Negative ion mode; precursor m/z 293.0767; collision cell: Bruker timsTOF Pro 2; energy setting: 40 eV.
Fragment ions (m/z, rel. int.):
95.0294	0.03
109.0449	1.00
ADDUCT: [M-H]-
NEUTRAL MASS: 294.0838
FORMULA: C14H15FN2O2S
FRAGMENTS: 95.0294 C6H4F-
SMILES: Cc1ncsc1CN(C)Cc1ccc(F)cc1C(=O)O
